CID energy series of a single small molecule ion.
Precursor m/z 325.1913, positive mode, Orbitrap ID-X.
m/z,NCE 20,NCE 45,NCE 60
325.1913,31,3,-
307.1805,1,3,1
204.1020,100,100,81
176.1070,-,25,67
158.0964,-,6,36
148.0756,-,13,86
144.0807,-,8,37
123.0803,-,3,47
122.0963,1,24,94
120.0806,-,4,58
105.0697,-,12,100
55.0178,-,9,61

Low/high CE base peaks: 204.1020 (C12H14NO2+) / 105.0697 (C8H9+).
1. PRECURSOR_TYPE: [M+H]+
2. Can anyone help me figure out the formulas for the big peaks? 204.1020 C12H14NO2+, 176.1070 C11H14NO+, 158.0964 C11H12N+, 148.0756 C9H10NO+, 144.0807 C10H10N+, 122.0963 C8H12N+, 120.0806 C8H10N+, 105.0697 C8H9+
3. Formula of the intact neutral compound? C20H24N2O2
4. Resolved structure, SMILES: C(CC(=O)Nc1cc(C)cc(C)c1)C(=O)Nc1cc(C)cc(C)c1
5. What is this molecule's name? N,N'-bis(3,5-dimethylphenyl)butanediamide
